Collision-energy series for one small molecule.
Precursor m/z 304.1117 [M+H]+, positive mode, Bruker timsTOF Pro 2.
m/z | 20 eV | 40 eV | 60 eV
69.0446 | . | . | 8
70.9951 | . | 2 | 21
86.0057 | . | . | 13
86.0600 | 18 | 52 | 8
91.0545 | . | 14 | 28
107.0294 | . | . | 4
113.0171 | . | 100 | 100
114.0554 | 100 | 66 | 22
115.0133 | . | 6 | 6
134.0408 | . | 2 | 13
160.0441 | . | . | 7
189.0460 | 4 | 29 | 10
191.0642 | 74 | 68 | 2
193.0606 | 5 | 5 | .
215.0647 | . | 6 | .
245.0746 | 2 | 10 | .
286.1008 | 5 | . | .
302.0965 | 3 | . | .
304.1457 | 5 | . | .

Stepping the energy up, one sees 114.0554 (C5H8NO2+) lose its lead to 113.0171 (C4H5N2S+).
Question: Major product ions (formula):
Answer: 191.0642 C10H11N2S+, 114.0554 C5H8NO2+, 113.0171 C4H5N2S+, 91.0545 C7H7+, 86.0600 C4H8NO+, 86.0057 C3H4NS+
Question: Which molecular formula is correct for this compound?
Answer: C15H17N3O2S
Question: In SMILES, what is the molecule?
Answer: CC(=O)N(C)CC(=O)Nc1nc(Cc2ccccc2)cs1
